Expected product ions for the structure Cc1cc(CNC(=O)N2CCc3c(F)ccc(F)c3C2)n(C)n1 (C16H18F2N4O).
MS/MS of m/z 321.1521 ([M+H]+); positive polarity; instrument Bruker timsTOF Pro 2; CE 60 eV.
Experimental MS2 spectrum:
strong (>30%): 109.077
medium (5-30%): 152.083 95.061 97.076 178.047 153.052 133.045 209.074 127.036
weak (<5%): 82.066 70.041
